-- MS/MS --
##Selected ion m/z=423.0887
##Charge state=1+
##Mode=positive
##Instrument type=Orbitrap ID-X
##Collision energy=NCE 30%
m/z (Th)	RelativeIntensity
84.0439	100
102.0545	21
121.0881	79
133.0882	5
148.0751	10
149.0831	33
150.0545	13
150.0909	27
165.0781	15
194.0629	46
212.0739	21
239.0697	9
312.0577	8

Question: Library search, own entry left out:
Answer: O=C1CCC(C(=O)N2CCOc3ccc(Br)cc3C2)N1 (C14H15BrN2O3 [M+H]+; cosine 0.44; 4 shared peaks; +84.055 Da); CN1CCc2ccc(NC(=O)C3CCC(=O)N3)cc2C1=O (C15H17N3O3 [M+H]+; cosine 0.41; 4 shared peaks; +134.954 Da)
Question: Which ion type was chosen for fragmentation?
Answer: [M+H]+
Question: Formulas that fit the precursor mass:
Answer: C15H22N2O8S2 (-0.8 ppm), C12H23FN2O9S2 (-3.5 ppm), C19H20ClN2O5P (+3.8 ppm), C17H16F2N6OS2 (+4.5 ppm); 140 CHNOPSFCl formulas within 5 ppm
Question: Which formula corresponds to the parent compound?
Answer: C15H22N2O8S2
Question: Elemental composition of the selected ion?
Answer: C15H23N2O8S2+
Question: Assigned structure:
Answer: C(=O)(O)C(CCC(=O)O)NS(=O)(=O)c1ccc(C)c(N(C)S(C)(=O)=O)c1C
